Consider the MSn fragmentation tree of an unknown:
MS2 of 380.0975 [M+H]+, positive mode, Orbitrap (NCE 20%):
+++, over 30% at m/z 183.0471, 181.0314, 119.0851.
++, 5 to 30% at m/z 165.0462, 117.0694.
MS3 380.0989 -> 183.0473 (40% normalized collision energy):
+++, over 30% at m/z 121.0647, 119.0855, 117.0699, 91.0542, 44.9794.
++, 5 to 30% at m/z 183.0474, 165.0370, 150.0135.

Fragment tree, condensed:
C18H22NO4S2+ -(C9H11NO2S)-> C9H11O2S+
- Which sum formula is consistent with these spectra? C18H21NO4S2
- Which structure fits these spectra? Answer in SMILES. Cc1ccc(CCS(=O)(=O)NC2CS(=O)(=O)Cc3ccccc32)cc1
